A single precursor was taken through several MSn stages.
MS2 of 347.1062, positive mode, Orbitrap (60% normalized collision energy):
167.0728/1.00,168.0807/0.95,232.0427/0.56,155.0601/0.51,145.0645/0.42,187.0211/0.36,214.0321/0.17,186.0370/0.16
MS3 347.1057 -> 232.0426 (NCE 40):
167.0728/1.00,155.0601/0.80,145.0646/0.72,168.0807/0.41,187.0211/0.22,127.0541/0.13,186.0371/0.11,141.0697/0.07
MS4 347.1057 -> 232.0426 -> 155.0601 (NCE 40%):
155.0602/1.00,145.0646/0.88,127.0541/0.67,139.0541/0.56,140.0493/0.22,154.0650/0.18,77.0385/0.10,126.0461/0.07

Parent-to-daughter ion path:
C17H19N2O4S+ -(C5H9NO2)-> C12H10NO2S+
Adduct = [M+H]+
Formula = C17H18N2O4S
Smiles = CC(C(=O)N1CCOCC1)N1c2cccc3cccc(c23)S1(=O)=O
